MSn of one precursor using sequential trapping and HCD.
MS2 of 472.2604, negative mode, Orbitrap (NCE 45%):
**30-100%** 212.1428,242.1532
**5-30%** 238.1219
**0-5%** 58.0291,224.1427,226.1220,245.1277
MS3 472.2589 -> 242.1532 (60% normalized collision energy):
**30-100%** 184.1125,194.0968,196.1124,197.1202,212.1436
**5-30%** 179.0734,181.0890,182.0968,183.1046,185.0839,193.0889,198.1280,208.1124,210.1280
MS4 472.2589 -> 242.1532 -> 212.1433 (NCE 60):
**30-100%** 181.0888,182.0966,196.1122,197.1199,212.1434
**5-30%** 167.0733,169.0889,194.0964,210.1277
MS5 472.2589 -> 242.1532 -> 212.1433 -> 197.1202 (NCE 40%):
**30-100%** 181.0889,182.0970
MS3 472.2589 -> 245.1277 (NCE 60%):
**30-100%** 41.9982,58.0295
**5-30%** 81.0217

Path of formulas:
C29H34N3O3- -(C13H14N2O2)-> C16H20NO- -(CH2O)-> C15H18N- -(CH3)-> C14H15N-
C29H34N3O3- -(C15H17NO)-> C14H17N2O2-
{"adduct": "[M-H]-", "formula": "C29H35N3O3", "smiles": "CCc1cccc2c3c([nH]c12)C(CC)(CC(=O)NCC1CC(=O)N(Cc2ccccc2)C1)OCC3"}
